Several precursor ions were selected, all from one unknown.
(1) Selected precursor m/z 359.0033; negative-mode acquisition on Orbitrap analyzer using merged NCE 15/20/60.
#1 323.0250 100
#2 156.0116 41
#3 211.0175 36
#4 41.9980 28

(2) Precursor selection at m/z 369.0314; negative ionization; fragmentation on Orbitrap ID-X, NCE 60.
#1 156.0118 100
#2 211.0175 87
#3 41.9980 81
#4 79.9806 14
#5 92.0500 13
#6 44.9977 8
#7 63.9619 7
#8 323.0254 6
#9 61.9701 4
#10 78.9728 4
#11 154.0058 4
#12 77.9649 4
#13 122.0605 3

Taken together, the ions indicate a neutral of 324.0339 from 359.0033 as [M+Cl]-, 324.0332 from 369.0314 as [M+HCOO]-.
Proposed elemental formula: C14H13ClN2O3S. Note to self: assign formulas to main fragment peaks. from the [M+HCOO]- precursor, 156.0118 C6H6NO2S-; 92.0500 C6H6N-; 79.9806 H2NO2S-; 63.9619 O2S-; 41.9980 CNO-. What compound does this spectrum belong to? 2-chloro-N-(4-sulfamoylbenzyl)benzamide. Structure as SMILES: O=S(N)(=O)c1ccc(CNC(=O)c2ccccc2Cl)cc1.
